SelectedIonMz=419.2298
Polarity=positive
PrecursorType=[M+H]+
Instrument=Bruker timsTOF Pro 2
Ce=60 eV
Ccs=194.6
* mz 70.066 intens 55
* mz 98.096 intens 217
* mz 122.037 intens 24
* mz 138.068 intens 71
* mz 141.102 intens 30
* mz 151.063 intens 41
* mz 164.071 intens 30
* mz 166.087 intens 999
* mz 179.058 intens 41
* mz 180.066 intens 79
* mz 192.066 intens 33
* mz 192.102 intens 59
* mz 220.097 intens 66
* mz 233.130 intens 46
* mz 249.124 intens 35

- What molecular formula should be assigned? C21H30N4O5
- Elucidated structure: CCN1CCC1CNC(=O)C(=O)N(C)C1CCN(c2cc(OC)cc(OC)c2)C1=O
